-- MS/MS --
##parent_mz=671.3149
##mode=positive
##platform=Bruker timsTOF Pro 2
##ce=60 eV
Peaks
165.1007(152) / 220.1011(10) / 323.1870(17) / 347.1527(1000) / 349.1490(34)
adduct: [2M+Na]+
formula: C15H24N4O2S
fragments: 165.1007 C7H14N2NaO+
smiles: CCc1cnc(CCNC(=O)N2CCCC(CC(N)=O)C2)s1
